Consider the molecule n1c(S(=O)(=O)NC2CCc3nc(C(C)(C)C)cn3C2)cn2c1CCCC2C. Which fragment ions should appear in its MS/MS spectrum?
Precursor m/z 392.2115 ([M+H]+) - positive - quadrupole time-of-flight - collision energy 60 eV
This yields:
Major (>30%) at m/z 96.0809 121.0764 [C7H9N2+] 123.0917 [C7H11N2+] 135.0919 [C8H11N2+] 136.0920 137.1073 [C8H13N2+] 138.1154 [C8H14N2+] 151.0869 151.1234 [C9H15N2+] 161.1078 [C10H13N2+] 162.1150 [C10H14N2+] 165.1389 [C10H17N2+] 177.1393 [C11H17N2+] 178.1352 [C10H16N3+] 199.0540.
Moderate (5-30%) at m/z 82.0524 [C4H6N2+] 95.0607 [C5H7N2+] 163.1225 [C10H15N2+] 164.1242 336.1488 [C15H22N5O2S+].
CCS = 201.5
